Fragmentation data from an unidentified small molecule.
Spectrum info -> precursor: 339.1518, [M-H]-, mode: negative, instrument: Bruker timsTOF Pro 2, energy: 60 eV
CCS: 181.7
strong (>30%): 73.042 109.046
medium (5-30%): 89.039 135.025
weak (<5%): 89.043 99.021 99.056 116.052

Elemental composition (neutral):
C20H21FN2O2
Name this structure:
2-(3-fluorophenyl)-N-{[(1,2,3,4-tetrahydronaphthalen-1-yl)carbamoyl]methyl}acetamide
What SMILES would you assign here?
c12ccccc1C(NC(=O)CNC(=O)Cc1cccc(F)c1)CCC2
